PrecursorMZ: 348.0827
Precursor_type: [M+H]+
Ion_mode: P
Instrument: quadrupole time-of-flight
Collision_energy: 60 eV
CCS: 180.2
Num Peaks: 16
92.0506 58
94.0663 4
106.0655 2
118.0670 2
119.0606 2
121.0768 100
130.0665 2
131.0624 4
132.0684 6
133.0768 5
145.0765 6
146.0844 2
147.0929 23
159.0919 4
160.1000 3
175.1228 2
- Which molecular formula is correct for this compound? C15H18BrN5
- Canonical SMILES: Cc1ccc(N2CCC(Nc3ncc(Br)cn3)CC2)nc1
